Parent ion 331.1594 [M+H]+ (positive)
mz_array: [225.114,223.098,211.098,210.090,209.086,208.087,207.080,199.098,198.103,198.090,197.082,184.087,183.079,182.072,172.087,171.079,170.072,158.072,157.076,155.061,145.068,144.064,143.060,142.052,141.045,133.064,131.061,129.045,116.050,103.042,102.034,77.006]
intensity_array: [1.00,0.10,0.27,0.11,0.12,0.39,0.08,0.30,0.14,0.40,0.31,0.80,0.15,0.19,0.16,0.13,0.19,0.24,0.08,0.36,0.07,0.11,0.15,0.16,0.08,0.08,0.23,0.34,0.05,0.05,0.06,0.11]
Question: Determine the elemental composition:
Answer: C17H22N4OS
Question: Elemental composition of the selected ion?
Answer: C17H23N4OS+
Question: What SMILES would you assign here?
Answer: C(CS(=O)C(C)(C)C)Nc1nc2cc(C)nn2c2ccccc12
Question: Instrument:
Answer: Bruker timsTOF Pro 2
Question: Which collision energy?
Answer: 60 eV
Question: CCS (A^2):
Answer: 181.7
